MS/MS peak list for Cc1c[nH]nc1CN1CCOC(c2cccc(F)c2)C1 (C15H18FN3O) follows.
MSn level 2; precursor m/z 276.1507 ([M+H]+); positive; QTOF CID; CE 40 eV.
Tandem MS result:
182.098, 12
164.088, 6
150.072, 4
147.061, 3
138.072, 4
137.064, 3
136.056, 2
133.045, 2
123.061, 3
109.045, 3
95.061, 100
68.050, 4
Collision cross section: 166.2
